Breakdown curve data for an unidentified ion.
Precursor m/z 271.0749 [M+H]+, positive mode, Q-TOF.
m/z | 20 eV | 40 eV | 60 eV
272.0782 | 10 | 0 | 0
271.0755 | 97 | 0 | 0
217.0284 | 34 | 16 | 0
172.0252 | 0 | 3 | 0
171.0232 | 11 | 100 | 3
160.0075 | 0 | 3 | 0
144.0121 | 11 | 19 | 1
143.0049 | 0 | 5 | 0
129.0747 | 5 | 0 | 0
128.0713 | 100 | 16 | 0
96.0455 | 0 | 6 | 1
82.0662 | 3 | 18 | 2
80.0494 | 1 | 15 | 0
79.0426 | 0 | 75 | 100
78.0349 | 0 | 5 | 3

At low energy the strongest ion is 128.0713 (C6H10NO2+), but at high energy 79.0426 (C5H5N+) outgrows it.
Which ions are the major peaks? 217.0284 C7H9N2O4S+; 171.0232 C6H7N2O2S+; 144.0121 C5H6NO2S+; 128.0713 C6H10NO2+; 82.0662 C5H8N+; 79.0426 C5H5N+. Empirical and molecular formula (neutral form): C11H14N2O4S. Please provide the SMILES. O=C(O)CN(C1CCC1)S(=O)(=O)c1cccnc1.
